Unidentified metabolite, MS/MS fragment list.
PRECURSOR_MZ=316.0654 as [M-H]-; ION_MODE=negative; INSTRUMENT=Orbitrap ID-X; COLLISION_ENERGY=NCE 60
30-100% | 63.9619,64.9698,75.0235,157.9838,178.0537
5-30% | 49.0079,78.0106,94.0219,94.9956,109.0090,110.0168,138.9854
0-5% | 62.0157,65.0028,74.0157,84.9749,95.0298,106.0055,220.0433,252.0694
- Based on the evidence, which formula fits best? C13H16FNO5S
- Write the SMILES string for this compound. COC1CCN(S(=O)(=O)c2ccc(C(=O)O)cc2F)CC1
